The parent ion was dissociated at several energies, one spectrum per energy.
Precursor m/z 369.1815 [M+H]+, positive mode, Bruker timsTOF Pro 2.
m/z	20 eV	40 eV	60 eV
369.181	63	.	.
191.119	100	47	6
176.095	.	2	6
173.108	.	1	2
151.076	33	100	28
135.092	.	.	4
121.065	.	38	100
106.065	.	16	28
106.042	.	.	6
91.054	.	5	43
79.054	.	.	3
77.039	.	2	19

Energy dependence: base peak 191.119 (C11H15N2O+) at low CE -> 121.065 (C8H9O+) at high CE.
Main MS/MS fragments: 191.119 C11H15N2O+; 151.076 C9H11O2+; 121.065 C8H9O+; 106.065 C7H8N+; 91.054 C7H7+; 77.039 C6H5+. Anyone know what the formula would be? C21H24N2O4. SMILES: COc1ccc(CC(=O)Nc2ccc(N3CCCC3=O)c(C)c2)c(OC)c1.
